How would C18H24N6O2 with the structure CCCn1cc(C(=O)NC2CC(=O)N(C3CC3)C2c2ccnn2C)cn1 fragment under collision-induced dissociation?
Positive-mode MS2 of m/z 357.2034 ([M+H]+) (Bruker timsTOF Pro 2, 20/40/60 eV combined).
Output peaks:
{95.025, 0.60}; {119.061, 0.05}; {121.077, 0.06}; {137.072, 1.00}; {147.080, 0.03}; {154.098, 0.05}; {176.119, 0.17}; {204.114, 0.34}; {272.152, 0.03}; {275.151, 0.07}; {300.146, 0.28}; {357.204, 0.23}
Collision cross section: 195.9
